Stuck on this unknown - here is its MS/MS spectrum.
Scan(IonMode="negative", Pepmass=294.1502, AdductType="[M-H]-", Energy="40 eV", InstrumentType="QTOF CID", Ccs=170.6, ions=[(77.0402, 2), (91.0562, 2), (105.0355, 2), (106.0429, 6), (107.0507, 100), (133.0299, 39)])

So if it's [M-H]-, the molecule itself is 294.1502 + 1.0073 = 295.1575 Da.
20 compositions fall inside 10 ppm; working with C19H21NO2 (+0.8 ppm; RDBE 10).
Main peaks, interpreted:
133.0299 C8H5O2-, loss of C11H15N
107.0507 C7H7O-, loss of C12H13NO
106.0429 C7H6O-, loss of C12H14NO
Pieces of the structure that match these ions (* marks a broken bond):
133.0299 *C(=O)Cc1ccccc1O
107.0507 *Cc1ccccc1O
106.0429 *Cc1ccccc1O
Hence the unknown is O=C(Cc1ccccc1O)NC(Cc1ccccc1)C1CC1, corresponding to C19H21NO2.
